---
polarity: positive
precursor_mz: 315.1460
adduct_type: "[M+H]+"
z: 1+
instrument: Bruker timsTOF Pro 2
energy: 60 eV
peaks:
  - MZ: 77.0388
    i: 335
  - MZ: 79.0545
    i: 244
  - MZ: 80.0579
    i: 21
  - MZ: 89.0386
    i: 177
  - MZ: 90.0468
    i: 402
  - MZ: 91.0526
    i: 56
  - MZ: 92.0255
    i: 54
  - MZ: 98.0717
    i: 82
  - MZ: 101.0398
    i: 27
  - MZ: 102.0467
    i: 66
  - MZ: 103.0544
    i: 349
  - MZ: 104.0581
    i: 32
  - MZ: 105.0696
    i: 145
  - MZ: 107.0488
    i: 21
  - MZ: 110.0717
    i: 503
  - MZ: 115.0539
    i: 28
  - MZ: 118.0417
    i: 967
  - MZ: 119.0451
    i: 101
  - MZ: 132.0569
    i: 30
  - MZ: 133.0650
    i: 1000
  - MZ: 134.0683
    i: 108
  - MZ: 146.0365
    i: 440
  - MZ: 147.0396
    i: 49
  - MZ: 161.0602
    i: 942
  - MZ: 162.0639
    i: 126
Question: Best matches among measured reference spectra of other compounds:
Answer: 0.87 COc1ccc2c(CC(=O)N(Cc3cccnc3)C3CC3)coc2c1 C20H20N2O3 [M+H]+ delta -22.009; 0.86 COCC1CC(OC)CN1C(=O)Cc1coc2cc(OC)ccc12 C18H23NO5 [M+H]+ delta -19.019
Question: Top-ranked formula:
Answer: C16H18N4O3
Question: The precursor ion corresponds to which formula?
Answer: C16H19N4O3+
Question: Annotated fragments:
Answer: 161.0602 C10H9O2+; 133.0650 C9H9O+; 110.0717 C5H8N3+
Question: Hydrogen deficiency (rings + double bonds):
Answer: 10
Question: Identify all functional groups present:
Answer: amide, methoxy, benzene ring, furan
Question: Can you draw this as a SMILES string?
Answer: CCc1nc(CNC(=O)Cc2coc3cc(OC)ccc23)n[nH]1
Question: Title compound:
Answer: N-[(5-ethyl-1H-1,2,4-triazol-3-yl)methyl]-2-(6-methoxy-1-benzofuran-3-yl)acetamide
